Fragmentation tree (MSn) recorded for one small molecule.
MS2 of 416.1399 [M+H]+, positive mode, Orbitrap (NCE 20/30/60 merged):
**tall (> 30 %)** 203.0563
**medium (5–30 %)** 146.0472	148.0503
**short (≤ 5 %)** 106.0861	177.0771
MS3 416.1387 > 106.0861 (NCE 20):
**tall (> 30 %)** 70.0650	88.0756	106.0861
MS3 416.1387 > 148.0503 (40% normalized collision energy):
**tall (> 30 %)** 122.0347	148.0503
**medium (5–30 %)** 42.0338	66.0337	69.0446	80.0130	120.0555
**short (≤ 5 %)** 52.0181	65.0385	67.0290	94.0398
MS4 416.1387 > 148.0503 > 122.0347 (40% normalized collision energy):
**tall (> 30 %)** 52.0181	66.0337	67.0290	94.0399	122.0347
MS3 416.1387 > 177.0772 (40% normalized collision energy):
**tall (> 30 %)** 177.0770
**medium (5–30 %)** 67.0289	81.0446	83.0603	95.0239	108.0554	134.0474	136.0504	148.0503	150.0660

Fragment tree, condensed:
C19H22N5O4S+ -(C11H13NO3S)-> C8H9N4O+
formula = C19H21N5O4S
smiles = CCC(CS(=O)(=O)c1ccccc1)NC(=O)c1cnn(-c2ccc(=O)[nH]n2)c1C
